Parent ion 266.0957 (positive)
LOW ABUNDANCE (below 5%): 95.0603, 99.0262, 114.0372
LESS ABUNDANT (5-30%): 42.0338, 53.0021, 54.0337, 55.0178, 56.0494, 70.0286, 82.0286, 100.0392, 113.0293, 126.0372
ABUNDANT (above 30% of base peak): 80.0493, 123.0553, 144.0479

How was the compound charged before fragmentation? [M]+. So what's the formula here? C12H16N3O2S+. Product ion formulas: 144.0479 C6H10NOS+, 123.0553 C6H7N2O+, 113.0293 C5H7NS+. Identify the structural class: Organoheterocyclic compounds > Diazines > Pyrimidines and pyrimidine derivatives. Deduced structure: Cc1ncc(C[n+]2csc(CCO)c2C)c(=O)[nH]1. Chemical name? Oxythiamine. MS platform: Orbitrap ID-X. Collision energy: NCE 60%.
